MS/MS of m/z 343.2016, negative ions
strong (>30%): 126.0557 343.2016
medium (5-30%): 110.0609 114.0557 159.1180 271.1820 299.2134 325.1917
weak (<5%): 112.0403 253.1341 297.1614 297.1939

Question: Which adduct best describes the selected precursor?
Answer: [M-H]-
Question: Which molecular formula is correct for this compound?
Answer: C20H28N2O3
Question: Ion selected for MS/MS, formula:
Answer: C20H27N2O3-
Question: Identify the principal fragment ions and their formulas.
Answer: 325.1917 C20H25N2O2-; 126.0557 C6H8NO2-; 114.0557 C5H8NO2-
Question: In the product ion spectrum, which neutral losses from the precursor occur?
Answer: H2O (water) to 325.1917
Question: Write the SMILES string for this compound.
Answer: O=C(CN1CCCC1C(=O)O)NCC1(c2ccccc2)CCCCC1
Question: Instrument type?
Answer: Bruker timsTOF Pro 2
Question: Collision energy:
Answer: 40 eV
Question: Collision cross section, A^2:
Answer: 187.1
